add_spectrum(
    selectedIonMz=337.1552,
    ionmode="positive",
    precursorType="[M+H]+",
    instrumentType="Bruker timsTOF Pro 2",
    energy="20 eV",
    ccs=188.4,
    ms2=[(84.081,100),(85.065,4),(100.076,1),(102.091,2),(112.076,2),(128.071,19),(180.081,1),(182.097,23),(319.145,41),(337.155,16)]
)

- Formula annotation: C20H20N2O3
- Structural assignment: c1ccc2c(c1)Cc1cc(NC(=O)C(=O)N3CCCC3CO)ccc1-2
